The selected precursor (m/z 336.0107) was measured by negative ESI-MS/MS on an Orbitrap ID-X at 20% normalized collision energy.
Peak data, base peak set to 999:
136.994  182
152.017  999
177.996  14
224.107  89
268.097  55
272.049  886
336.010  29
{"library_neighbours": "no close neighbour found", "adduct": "[M-H]-", "formula": "C13H11N3O4S2", "rdbe": "10", "smiles": "CN1C(C(=O)Nc2ccccn2)=C(O)c2sccc2S1(=O)=O", "name": "tenoxicam"}
